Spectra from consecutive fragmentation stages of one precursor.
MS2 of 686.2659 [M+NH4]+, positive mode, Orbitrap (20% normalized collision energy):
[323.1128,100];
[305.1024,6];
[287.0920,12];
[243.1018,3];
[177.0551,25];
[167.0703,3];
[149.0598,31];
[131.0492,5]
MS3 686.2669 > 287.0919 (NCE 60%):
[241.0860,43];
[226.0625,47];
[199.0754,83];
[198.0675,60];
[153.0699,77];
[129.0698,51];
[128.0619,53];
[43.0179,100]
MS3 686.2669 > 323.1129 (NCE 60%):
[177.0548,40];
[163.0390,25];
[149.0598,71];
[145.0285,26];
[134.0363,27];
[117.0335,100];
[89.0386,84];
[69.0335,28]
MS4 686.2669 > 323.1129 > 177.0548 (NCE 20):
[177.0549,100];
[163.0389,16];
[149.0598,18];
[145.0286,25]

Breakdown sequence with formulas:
C31H44NO16+ -(C15H29NO11)-> C16H15O5+
C31H44NO16+ -(C15H25NO9)-> C16H19O7+ -(C6H10O4)-> C10H9O3+
Chemical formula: C31H40O16
Chemical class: Lipids and lipid-like molecules > Prenol lipids > Terpene glycosides
What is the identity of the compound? Scropheanoside I
Annotated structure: COc1ccc(C=CC(=O)OC2C(C)OC(OC3C=C(CO)C4C(OC5OC(CO)C(O)C(O)C5O)OC=CC34)C(O)C2O)cc1O
